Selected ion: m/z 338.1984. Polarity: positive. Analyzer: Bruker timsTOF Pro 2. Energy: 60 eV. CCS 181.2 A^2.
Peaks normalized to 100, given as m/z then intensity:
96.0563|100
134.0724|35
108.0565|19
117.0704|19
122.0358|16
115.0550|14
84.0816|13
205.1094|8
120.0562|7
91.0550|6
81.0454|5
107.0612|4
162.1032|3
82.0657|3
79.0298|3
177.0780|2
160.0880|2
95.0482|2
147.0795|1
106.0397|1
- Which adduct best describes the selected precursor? [M+H]+
- Which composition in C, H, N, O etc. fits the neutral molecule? C19H23N5O
- Candidate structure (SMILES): n1ncccc1NC1CCN(C(=O)NC2Cc3ccccc3C2)CC1
